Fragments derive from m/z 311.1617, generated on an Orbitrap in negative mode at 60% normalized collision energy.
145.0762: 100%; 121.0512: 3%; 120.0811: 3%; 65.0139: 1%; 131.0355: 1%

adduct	[M-H]-
formula	C16H20N6O
smiles	c1(NCCO)nc(Nc2cc(C)cc(C)c2)nc2c1cnn2C
